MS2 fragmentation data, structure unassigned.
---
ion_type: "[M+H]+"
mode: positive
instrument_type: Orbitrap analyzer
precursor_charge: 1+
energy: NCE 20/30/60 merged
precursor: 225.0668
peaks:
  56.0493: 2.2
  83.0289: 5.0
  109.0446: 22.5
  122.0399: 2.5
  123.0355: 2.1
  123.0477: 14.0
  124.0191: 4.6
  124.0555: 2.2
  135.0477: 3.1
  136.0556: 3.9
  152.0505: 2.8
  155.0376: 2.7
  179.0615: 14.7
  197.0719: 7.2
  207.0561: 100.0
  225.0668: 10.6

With [M+H]+ as the ion type, we get M = 225.0668 - 1.0073 = 224.0595.
8 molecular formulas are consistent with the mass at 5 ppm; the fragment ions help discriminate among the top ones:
C8H11F3N2S +0.1 ppm, 24%
C10H9FN2O3 -0.9 ppm, 100%
C11H13O3P -3.2 ppm, 9%
Result: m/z 207.0561 explained (C10H8FN2O2+, C10H9FN2O3); not explained (C8H11F3N2S).
C10H9FN2O3 explains the most fragment signal, so it is taken as the formula (-0.9 ppm, 7 rings plus double bonds).
Subformula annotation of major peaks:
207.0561 C10H8FN2O2+, loss of water (H2O)
197.0719 C9H10FN2O2+, loss of carbon monoxide (CO)
179.0615 C9H8FN2O+, loss of formic acid (or H2O + CO) (CH2O2)
123.0477 C7H6FN+, loss of C3H4NO3
109.0446 C7H6F+, loss of C3H4N2O3; fluorobenzyl
Pieces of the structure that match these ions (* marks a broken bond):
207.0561 *C(=O)c1cc(N2CCNC2=O)ccc1F
197.0719 *NCCN(*)c1ccc(F)c(C(=O)O)c1
179.0615 *c1cc(N2CCNC2=O)ccc1F
Structure: O=C(O)c1cc(N2CCNC2=O)ccc1F (C10H9FN2O3).
